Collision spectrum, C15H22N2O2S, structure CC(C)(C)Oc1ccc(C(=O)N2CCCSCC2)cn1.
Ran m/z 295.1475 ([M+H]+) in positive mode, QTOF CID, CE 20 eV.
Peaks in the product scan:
n	M/Z	rel_int
1	122.0228	100
2	239.0833	34
3	118.0674	25
4	239.0793	15
5	123.0327	13
6	240.0912	6
7	118.0725	5
8	239.0740	4
9	241.0830	2
CCS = 175.9
